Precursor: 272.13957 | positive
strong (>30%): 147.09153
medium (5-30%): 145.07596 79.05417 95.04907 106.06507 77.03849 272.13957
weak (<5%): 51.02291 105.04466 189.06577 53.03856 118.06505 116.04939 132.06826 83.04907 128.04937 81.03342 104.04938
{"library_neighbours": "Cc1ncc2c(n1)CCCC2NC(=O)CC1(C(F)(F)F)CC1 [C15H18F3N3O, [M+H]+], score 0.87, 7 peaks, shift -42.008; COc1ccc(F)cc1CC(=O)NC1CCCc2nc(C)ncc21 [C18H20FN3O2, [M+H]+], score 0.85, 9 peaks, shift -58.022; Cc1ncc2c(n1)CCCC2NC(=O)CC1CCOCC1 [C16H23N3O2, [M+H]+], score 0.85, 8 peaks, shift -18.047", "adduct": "[M+H]+", "formula": "C15H17N3O2", "smiles": "n1cc2c(nc1C)CCCC2NC(=O)Cc1ccco1", "instrument": "Orbitrap ID-X, MSn scans merged into one pseudo-MS2", "collision_energy": "NCE 20/30/40/60 merged"}
